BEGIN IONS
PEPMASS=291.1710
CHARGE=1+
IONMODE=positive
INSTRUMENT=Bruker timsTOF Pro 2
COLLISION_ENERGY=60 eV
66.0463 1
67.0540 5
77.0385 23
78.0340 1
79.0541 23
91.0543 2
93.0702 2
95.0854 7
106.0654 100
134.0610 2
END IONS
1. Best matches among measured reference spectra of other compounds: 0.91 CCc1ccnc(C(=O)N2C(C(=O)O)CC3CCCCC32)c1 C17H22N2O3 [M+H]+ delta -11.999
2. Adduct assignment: [M+H]+
3. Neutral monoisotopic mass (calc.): 290.1630
4. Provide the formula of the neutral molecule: C16H22N2O3
5. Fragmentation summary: 106.0654 C7H8N+, 95.0854 C7H11+, 79.0541 C6H7+, 77.0385 C6H5+, 67.0540 C5H7+
6. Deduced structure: CCc1ccnc(C(=O)NCC2(C(=O)O)CCCCC2)c1
